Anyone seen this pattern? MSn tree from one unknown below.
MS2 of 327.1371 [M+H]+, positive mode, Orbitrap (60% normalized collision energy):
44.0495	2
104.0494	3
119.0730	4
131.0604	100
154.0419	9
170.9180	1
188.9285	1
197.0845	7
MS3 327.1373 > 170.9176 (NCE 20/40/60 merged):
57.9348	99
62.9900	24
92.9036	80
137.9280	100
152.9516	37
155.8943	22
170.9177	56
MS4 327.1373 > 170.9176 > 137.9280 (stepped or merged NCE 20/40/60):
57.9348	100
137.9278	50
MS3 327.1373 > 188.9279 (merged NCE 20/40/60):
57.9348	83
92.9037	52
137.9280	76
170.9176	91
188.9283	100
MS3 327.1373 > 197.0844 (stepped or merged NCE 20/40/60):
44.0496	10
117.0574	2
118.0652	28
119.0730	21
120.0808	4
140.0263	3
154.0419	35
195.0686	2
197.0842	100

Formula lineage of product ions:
C18H20ClN4+ -(C8H6N2)-> C10H14ClN2+
Q: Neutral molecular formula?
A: C18H19ClN4
Q: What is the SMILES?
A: c1(Cl)ccc(N2CCN(Cc3c[nH]c4ncccc34)CC2)cc1
